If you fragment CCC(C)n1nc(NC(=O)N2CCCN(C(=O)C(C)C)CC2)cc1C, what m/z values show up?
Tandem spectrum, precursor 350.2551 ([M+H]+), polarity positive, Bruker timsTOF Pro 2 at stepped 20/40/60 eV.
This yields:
84.082 [2] C5H10N+
96.056 [5] C4H6N3+
99.056 [2] C4H7N2O+
99.092 [3] C5H11N2+
101.108 [17] C5H13N2+
124.051 [100] C5H6N3O+
127.087 [12] C6H11N2O+
128.108 [7] C7H14NO+
171.150 [64] C9H19N2O+
180.114 [65] C9H14N3O+
350.256 [47] C18H32N5O2+
CCS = 184.7
